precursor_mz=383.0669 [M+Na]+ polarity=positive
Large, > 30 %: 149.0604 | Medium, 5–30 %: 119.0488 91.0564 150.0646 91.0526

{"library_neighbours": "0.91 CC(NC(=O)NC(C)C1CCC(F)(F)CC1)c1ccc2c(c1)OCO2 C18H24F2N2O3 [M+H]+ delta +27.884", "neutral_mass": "360.0780", "formula": "C17H16N2O5S", "fragments": "149.0604 C9H9O2+, 119.0488 C8H7O+", "groups": "sulfonamide; benzene ring", "name": "N-[1-(1,3-dioxaindan-5-yl)ethyl]-1-(1,2-benzoxazol-3-yl)methanesulfonamide", "smiles": "CC(NS(=O)(=O)Cc1noc2ccccc12)c1ccc2c(c1)OCO2", "instrument": "Bruker timsTOF Pro 2", "collision_energy": "40 eV", "ccs": "246.3"}
